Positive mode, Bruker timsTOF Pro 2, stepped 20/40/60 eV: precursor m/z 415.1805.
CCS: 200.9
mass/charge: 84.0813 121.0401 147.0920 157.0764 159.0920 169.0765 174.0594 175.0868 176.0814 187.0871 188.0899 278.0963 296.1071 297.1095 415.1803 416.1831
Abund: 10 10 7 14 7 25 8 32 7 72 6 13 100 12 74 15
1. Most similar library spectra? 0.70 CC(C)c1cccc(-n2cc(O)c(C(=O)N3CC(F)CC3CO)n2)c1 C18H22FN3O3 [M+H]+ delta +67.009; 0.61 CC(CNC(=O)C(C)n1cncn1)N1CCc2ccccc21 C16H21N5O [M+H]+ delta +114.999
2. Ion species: [M+H]+
3. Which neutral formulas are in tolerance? C21H26N4O3S (+1.6 ppm), C19H31N2O4PS (-2.4 ppm), C17H32ClFN2O4S (-5.6 ppm); 137 CHNOPSFCl formulas within 10 ppm
4. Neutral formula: C21H26N4O3S
5. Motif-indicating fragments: 84.0813 = tetrahydropyridinium (piperidine type)
6. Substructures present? amide, sulfonamide, benzene ring, pyridine, piperidine
7. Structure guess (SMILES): CCS(=O)(=O)N1CCC(Nc2ncccc2C(=O)N2CCc3ccccc32)CC1
